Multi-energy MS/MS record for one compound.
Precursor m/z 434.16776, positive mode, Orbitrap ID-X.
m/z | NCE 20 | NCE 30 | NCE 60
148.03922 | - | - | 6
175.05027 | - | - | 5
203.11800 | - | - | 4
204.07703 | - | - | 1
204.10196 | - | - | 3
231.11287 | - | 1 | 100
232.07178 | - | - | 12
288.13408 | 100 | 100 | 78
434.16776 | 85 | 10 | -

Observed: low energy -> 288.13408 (C15H18N3O3+) base peak; high energy -> 231.11287 (C13H15N2O2+) base peak.
{"adduct": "[M+H]+", "formula": "C22H22F3N3O3", "smiles": "Cn1c2c(c(=O)n(C)c1=O)C(c1ccc(C(F)(F)F)cc1)C1=C(CC(C)(C)CC1=O)N2"}
